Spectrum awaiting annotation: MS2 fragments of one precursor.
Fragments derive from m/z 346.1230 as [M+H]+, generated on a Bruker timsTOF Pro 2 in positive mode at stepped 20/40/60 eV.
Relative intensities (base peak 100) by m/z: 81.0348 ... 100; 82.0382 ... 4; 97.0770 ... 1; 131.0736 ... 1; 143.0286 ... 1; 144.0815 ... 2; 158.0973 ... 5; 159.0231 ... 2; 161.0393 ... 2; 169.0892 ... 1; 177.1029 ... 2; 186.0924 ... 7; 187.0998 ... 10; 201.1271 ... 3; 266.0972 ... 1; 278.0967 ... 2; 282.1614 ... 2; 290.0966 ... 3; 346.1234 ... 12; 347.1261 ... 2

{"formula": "C17H19N3O3S", "name": "N-[(furan-2-yl)methyl]-1,2-dimethyl-N-(4-methylphenyl)-1H-imidazole-4-sulfonamide", "smiles": "Cc1ccc(N(Cc2ccco2)S(=O)(=O)c2cn(C)c(C)n2)cc1"}
